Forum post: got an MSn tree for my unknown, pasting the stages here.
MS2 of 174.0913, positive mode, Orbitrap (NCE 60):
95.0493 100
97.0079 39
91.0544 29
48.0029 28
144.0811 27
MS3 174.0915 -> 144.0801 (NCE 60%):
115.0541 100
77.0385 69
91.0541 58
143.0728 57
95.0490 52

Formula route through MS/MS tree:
C11H12NO+ -(CH2O)-> C10H10N+
{"adduct": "[M+H-H2O]+", "formula": "C11H13NO2", "smiles": "O=C(O)C1CCN(c2ccccc2)C1", "name": "1-Phenylpyrrolidine-3-carboxylic acid"}
